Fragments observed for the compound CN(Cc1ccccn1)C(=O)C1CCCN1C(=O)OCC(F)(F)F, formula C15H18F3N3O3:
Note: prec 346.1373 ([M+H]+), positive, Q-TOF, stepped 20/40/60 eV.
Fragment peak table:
s (above 30% of base peak):
196.0588, 346.1378
m (5-30%):
83.0104, 92.0496, 110.0215, 123.0920, 152.0688, 153.0527, 202.1347
w (below 5%):
70.0653, 80.0494, 149.0715, 246.1241
